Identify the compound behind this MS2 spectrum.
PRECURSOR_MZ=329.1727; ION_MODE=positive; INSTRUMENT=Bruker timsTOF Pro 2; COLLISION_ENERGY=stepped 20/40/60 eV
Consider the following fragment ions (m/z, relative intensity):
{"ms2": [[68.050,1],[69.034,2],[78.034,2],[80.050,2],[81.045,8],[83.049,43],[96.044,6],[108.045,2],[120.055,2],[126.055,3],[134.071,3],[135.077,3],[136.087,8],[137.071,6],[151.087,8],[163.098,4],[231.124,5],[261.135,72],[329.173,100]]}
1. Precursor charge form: [M+H]+
2. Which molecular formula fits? C16H20N6O2
3. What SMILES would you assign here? CCc1nn(C)cc1-c1nnc(C2OCCC2Cn2cccn2)o1
4. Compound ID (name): 2-(3-ethyl-1-methyl-1H-pyrazol-4-yl)-5-[(2S,3S)-3-[(1H-pyrazol-1-yl)methyl]oxolan-2-yl]-1,3,4-oxadiazole
